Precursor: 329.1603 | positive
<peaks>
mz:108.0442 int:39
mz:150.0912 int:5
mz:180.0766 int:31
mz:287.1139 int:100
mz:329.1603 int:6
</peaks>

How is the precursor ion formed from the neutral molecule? [M+H]+. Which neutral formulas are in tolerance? C17H20N4O3 (-1.6 ppm), C10H20N10OS (-3.7 ppm), C10H26ClN6O2P (-4.0 ppm); 23 CHNOPSFCl formulas within 5 ppm. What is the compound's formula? C17H20N4O3. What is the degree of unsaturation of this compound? 10. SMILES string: CC(C)Oc1ncccc1CNC(=O)c1cc2c(nn1)CCOC2. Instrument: Orbitrap ID-X. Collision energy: NCE 15%.
